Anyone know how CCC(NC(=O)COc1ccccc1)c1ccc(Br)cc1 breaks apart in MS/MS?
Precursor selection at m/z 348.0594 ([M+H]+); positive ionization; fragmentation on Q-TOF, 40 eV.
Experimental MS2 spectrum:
77.040 [63] = C6H5+
79.055 [35] = C6H7+
107.050 [190] = C7H7O+
117.070 [120] = C9H9+
118.078 [226] = C9H10+
168.965 [999] = C7H6Br+
196.996 [76] = C9H10Br+
CCS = 178.2
